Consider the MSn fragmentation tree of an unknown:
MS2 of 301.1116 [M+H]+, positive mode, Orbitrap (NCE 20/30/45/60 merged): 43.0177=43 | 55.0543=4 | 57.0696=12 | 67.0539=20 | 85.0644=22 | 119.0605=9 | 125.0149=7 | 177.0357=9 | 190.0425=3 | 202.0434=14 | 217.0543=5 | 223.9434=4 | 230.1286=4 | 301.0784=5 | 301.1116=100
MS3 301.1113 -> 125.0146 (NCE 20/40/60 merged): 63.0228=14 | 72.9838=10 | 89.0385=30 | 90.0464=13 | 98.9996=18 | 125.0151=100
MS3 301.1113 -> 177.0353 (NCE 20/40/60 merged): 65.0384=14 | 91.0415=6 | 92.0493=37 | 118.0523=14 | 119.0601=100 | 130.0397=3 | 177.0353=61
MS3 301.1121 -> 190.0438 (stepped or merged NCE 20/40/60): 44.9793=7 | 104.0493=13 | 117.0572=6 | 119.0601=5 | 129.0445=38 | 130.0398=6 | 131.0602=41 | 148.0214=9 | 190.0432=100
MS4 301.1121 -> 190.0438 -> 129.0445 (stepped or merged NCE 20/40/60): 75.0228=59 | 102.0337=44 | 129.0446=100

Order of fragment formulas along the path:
C15H17N4OS+ -(C7H10NO)-> C8H7N3S+
C15H17N4OS+ -(C6H9NO)-> C9H8N3S+ -(CH3NS)-> C8H5N2+
So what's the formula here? C15H16N4OS
Structure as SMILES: N#CCSc1nc(NCC2CCCO2)c2ccccc2n1
